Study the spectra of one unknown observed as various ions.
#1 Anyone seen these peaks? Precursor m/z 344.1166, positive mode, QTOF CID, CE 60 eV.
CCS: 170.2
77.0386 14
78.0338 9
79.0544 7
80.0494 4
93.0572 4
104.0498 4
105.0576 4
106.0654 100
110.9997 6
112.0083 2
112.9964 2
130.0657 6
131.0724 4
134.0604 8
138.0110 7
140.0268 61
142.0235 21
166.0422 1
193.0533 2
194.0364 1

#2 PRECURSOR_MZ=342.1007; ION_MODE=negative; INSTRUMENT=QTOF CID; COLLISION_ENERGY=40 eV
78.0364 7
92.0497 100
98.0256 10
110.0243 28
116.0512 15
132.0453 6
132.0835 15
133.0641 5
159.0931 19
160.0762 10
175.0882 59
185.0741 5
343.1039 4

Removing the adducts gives 343.1093 from 344.1166 as [M+H]+, 343.1080 from 342.1007 as [M-H]-.
- Which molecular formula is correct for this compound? C18H18ClN3O2
- Product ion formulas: from the [M-H]- precursor, 175.0882 C10H11N2O-; 159.0931 C10H11N2-; 116.0512 C8H6N-; 110.0243 C5H4NO2-; 92.0497 C6H6N-
- Candidate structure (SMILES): O=C(CCc1ccncc1)NC1CCN(c2cccc(Cl)c2)C1=O
